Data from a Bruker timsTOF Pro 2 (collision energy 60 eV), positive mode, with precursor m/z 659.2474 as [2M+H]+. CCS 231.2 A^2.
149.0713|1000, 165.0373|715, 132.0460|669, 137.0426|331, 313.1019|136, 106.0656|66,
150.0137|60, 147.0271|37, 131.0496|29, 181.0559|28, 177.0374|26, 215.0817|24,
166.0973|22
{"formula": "C17H19N3O2S", "fragments": "165.0373 C9H9OS+; 149.0713 C8H9N2O+; 147.0271 C9H7S+; 137.0426 C8H9S+; 132.0460 C8H6NO+; 106.0656 C7H8N+", "name": "N-{[3-(carbamoylamino)phenyl]methyl}-2-(5-methylthiophen-2-yl)cyclopropane-1-carboxamide", "smiles": "Cc1ccc(C2CC2C(=O)NCc2cccc(NC(N)=O)c2)s1"}
